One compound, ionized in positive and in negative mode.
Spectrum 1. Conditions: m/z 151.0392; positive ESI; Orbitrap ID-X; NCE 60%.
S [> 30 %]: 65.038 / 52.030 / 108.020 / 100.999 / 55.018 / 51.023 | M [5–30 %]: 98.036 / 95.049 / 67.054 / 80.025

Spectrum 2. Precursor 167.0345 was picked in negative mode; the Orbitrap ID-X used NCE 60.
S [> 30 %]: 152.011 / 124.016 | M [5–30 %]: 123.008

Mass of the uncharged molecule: 168.0425 from 151.0392 as [M+H-H2O]+; 168.0418 from 167.0345 as [M-H]-.
Q: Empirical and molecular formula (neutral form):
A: C8H8O4
Q: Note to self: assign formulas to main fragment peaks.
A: from the [M-H]- precursor, 152.011 C7H4O4-, 124.016 C6H4O3-, 123.008 C6H3O3-
Q: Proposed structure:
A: COc1cc(C=O)cc(O)c1O
Q: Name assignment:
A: 3,4-Dihydroxy-5-methoxybenzaldehyde
Q: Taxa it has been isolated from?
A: Pluchea indica
